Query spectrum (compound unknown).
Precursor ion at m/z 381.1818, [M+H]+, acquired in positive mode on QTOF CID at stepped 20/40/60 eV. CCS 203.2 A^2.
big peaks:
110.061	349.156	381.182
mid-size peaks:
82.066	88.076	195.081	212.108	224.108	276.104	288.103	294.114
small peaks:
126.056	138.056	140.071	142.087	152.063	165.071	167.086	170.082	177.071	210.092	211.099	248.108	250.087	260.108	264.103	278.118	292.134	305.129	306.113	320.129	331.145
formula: C22H24N2O4
smiles: COCCN1CC(C(=O)Nc2cccc(-c3ccc4c(c3)CCO4)c2)CC1=O
